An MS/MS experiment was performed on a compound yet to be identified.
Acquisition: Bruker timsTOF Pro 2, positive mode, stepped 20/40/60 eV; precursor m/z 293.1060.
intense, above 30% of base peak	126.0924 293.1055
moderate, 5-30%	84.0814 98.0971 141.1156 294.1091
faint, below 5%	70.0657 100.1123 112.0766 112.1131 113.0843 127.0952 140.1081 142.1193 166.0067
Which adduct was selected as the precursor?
[M+H]+
What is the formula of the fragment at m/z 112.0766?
C6H10NO+
What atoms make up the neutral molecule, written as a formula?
C15H17ClN2O2
Which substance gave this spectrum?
2-chloro-4-[2-(3-methylpiperidin-1-yl)-2-oxoethoxy]benzonitrile
Output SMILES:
CC1CCCN(C(=O)COc2ccc(C#N)c(Cl)c2)C1
